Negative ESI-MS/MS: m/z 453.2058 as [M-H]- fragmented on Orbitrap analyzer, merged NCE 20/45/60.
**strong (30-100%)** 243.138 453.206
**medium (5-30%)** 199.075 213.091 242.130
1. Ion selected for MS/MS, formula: C30H29O4-
2. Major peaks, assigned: 243.138 C16H19O2-; 242.130 C16H18O2-; 213.091 C14H13O2-; 199.075 C13H11O2-
3. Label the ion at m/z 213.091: C14H13O2-
4. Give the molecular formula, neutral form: C30H30O4
5. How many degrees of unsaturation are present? 16
6. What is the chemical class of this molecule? Biphenyls and derivatives
7. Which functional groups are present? carboxylic acid; ketone; benzene ring
8. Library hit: Biphenylindanone A
9. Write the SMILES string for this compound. Cc1c(OCc2cccc(-c3ccc(C(=O)O)cc3)c2)cc2c(c1C)C(=O)C(C1CCCC1)C2
